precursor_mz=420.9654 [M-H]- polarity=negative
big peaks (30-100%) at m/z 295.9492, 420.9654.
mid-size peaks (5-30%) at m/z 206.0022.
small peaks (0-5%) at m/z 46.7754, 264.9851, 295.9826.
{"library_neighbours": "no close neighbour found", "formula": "C16H11ClN4O2S3", "groups": "sulfonamide, thioether, benzene ring, aryl chloride", "smiles": "O=S1(=O)N=C(Nc2nnc(SCc3ccccc3Cl)s2)c2ccccc21", "name": "N-{5-[(2-chlorobenzyl)sulfanyl]-1,3,4-thiadiazol-2-yl}-1,2-benzothiazol-3-amine 1,1-dioxide", "instrument": "Orbitrap ID-X", "collision_energy": "NCE 20"}
